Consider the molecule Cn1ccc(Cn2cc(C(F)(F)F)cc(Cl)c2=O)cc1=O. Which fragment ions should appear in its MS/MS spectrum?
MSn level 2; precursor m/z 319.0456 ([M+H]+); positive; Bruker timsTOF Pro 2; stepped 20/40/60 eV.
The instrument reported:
over 30%:
319.0465 [C13H11ClF3N2O2+]; 94.0658
5 to 30%:
299.0404 [C13H10ClF2N2O2+]; 123.0684 [C7H9NO+]; 93.0577 [C6H7N+]
up to 5%:
122.0606; 78.0348
